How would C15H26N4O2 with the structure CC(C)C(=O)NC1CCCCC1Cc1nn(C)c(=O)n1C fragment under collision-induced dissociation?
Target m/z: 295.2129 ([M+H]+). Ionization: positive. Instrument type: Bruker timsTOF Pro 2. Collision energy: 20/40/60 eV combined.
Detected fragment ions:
- Large (>30%): 208.145 [C11H18N3O+]; 295.214 [C15H27N4O2+]; 126.067 [C5H8N3O+]
- Medium (5-30%): 225.172 [C11H21N4O+]; 81.070 [C6H9+]
- Small (<5%): 128.082 [C5H10N3O+]
CCS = 172.8
